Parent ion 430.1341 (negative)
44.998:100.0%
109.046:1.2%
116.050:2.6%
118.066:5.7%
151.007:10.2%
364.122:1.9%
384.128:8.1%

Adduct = [M+HCOO]-
Candidate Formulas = C18H24FNO5S (-0.1 ppm), C21H21ClFN3O (+0.5 ppm), C16H18F3N5O3 (-0.7 ppm), C8H20ClF4N9O2 (-1.5 ppm); 55 CHNOPSFCl formulas within 5 ppm
Formula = C21H21ClFN3O
Neutral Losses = CH2O2 (formic acid from the adduct) to 384.128
Smiles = N#Cc1cc(Cl)ccc1N1CCC(C(=O)NCCc2ccccc2F)CC1
Instrument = Orbitrap ID-X, MSn scans merged into one pseudo-MS2
Collision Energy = merged NCE 15/20/40/60
